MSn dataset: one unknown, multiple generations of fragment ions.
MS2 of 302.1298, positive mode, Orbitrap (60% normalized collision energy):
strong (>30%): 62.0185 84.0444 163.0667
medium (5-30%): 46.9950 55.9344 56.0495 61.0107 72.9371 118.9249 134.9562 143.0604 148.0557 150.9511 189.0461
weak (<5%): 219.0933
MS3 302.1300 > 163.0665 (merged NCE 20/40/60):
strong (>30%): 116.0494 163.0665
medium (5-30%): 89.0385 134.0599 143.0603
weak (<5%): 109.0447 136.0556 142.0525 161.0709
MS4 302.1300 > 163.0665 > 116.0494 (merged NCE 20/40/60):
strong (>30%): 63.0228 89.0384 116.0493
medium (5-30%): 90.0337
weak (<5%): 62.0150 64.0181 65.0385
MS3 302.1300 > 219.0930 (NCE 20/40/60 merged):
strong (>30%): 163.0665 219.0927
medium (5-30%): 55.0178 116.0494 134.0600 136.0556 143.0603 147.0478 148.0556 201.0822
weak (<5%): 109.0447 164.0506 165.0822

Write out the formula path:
C16H17FN3O2+ -(C7H9NO2)-> C9H8FN2+ -(CH2FN)-> C8H6N+
C16H17FN3O2+ -(C4H5NO)-> C12H12FN2O+
ADDUCT	[M+H]+
FORMULA	C16H16FN3O2
SMILES	CC(C(=O)Nc1cnc2c(F)cccc2c1)C1CCC(=O)N1
